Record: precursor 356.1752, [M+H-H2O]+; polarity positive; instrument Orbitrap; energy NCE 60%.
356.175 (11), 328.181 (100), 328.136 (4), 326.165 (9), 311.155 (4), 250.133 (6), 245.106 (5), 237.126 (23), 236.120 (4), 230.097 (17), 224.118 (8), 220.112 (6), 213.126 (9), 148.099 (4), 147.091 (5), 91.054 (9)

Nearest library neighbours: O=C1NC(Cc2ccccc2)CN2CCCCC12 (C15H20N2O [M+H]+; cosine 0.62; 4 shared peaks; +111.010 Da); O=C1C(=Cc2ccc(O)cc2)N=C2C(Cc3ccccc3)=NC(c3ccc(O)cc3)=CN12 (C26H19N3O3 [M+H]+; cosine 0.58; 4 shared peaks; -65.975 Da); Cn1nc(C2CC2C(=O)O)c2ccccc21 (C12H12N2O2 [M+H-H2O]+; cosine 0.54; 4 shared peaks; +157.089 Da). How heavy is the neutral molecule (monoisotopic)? 373.1790. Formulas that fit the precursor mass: C23H23N3O2 (-1.4 ppm), C17H34Cl2FNS (+3.2 ppm), C14H31NO8S (+3.9 ppm); 34 CHNOPSFCl formulas within 5 ppm. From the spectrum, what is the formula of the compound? C23H23N3O2. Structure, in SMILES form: O=C(CCC(=O)c1ccccc1)Nc1ccccc1-c1cn2c(n1)CCCC2.
